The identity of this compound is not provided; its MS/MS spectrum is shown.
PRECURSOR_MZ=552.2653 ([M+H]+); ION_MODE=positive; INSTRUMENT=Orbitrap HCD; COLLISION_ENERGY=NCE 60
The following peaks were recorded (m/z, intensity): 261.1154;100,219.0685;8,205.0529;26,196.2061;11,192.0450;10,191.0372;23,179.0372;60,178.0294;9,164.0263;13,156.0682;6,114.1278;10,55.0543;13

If [M+H]+ is correct, the neutral compound is 552.2653 - 1.0073 = 551.2580 Da.
For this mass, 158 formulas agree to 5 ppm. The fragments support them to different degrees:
C24H32F3N9O3 0.0 ppm, 100%
C19H38N9O8P -0.1 ppm, 100%
C31H39Cl2N5 -0.4 ppm, 100%
C27H42N3O5PS -0.5 ppm, 100%
C28H42ClN3O4S -0.8 ppm, 100%
Result: C31H39Cl2N5 (-0.4 ppm, RDBE 14). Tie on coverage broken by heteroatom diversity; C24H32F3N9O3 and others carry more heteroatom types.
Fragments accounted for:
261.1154 C15H18ClN2+, loss of C16H22ClN3
205.0529 C11H10ClN2+, loss of C20H30ClN3
191.0372 C10H8ClN2+, loss of C21H32ClN3
179.0372 C9H8ClN2+, loss of C22H32ClN3
55.0543 C4H7+, loss of C27H33Cl2N5
Formula C31H39Cl2N5 - structure CN(CCCCCCNc1ccnc2cc(Cl)ccc12)CCCCCCNc1ccnc2cc(Cl)ccc12.
Positional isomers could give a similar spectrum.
